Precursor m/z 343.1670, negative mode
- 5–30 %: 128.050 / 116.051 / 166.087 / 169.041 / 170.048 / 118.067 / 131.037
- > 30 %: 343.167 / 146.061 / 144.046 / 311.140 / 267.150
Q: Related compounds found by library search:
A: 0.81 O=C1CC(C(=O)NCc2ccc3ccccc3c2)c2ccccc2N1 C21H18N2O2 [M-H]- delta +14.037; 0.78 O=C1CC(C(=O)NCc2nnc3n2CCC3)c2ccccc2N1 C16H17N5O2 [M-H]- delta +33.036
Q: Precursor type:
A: [M-H]-
Q: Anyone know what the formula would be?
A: C19H24N2O4
Q: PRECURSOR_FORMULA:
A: C19H23N2O4-
Q: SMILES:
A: COC(=O)C1(NC(=O)CC2C(=O)Nc3ccccc32)CCCCCC1
Q: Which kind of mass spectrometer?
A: Bruker timsTOF Pro 2
Q: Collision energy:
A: stepped 20/40/60 eV
Q: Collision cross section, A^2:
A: 178.4
